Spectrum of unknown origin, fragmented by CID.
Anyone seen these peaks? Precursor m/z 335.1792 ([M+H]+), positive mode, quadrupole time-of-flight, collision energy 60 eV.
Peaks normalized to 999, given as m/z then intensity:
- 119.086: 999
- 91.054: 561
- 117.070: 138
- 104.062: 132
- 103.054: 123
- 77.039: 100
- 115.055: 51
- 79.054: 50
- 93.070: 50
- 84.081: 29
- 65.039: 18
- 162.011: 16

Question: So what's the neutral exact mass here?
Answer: 334.1715
Question: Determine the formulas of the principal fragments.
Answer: 119.086 C9H11+, 117.070 C9H9+, 104.062 C8H8+, 103.054 C8H7+, 93.070 C7H9+, 91.054 C7H7+, 77.039 C6H5+
Question: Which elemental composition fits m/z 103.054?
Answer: C8H7+
Question: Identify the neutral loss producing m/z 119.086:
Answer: C9H16N2O2S
Question: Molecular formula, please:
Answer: C18H26N2O2S
Question: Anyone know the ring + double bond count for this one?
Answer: 7
Question: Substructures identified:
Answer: amide, thioether, benzene ring, piperidine
Question: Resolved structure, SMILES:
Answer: C(SCC(=O)N1CCCC(NC(C)=O)C1)c1cc(C)ccc1C
